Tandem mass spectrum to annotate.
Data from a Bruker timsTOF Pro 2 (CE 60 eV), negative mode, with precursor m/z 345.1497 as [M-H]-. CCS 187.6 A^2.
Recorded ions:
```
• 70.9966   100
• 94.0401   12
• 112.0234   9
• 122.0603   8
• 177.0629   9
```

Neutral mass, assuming [M-H]-: 345.1497 + 1.0073 = 346.1570 Da.
Elemental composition C16H22N6OS (-1.7 ppm, RDBE 9), picked from 65 formulas within 10 ppm.
Proposed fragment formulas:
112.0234 C5H6NS-, loss of C11H15N5O
94.0401 C4H4N3-, loss of C12H17N3OS
So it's Cc1nc2c(s1)C(N(C)C(=O)Nc1cncnc1N(C)C)CCC2, which fits C16H22N6OS.
